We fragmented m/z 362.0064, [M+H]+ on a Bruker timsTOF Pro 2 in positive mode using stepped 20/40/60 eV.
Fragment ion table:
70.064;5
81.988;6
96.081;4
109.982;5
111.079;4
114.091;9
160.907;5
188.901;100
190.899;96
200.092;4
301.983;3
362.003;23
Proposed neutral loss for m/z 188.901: C8H15NO3
So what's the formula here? C13H16BrNO4S
From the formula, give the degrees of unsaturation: 6
Annotation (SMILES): O=C(O)CCN(CC1CCCO1)C(=O)c1sccc1Br
